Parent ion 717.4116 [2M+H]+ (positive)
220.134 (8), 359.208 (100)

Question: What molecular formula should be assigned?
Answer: C19H26N4O3
Question: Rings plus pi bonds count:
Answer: 9
Question: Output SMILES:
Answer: C1C2CC3CC1CC(C(=O)NCC(=O)NCc1nc(C4CC4)no1)(C2)C3
Question: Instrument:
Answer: Bruker timsTOF Pro 2
Question: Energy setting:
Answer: 20 eV
Question: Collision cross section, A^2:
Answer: 264.7
